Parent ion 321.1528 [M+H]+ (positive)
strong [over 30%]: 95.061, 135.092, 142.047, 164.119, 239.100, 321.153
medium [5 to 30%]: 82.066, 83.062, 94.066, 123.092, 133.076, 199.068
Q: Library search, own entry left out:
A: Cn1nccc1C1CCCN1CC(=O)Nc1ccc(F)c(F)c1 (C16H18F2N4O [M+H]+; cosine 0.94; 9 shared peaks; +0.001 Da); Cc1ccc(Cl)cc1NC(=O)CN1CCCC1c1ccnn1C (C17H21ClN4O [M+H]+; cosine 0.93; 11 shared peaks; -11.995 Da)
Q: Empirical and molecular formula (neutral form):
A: C16H18F2N4O
Q: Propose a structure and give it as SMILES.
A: Cn1nccc1C1CCCN1CC(=O)Nc1ccc(F)cc1F
Q: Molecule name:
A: N-(2,4-difluorophenyl)-2-[2-(1-methyl-1H-pyrazol-5-yl)pyrrolidin-1-yl]acetamide
Q: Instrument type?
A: Bruker timsTOF Pro 2
Q: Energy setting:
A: stepped 20/40/60 eV
Q: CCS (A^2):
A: 172.8
